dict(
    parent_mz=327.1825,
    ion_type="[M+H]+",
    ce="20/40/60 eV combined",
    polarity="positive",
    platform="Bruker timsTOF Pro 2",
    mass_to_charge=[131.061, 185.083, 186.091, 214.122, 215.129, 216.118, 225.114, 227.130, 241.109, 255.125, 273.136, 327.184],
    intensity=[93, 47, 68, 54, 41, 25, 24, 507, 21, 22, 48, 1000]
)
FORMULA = C18H22N4O2
SMILES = O=C(COCC1CC1)Nc1ccc(-c2nnc3n2CCCC3)cc1
NAME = 2-(cyclopropylmethoxy)-N-(4-{5H,6H,7H,8H-[1,2,4]triazolo[4,3-a]pyridin-3-yl}phenyl)acetamide
